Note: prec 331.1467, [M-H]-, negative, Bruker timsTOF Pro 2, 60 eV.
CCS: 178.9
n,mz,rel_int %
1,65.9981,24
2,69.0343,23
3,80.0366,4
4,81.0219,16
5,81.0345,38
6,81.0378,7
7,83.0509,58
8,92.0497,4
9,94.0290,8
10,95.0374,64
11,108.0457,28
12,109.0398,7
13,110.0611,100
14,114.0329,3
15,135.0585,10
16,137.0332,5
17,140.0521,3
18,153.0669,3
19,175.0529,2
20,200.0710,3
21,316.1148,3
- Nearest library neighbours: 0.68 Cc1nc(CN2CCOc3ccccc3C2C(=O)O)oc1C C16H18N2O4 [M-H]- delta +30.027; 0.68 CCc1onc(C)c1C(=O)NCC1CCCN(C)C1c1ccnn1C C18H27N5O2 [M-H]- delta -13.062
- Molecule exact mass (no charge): 332.1536
- what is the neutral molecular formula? C18H21FN2O3
- For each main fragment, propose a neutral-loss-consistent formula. 110.0611 C6H8NO-, 108.0457 C6H6NO-, 95.0374 C5H5NO-, 83.0509 C5H7O-, 81.0345 C5H5O-
- Molecular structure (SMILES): CCc1onc(C)c1C(=O)NCC1CCOC1c1ccc(F)cc1
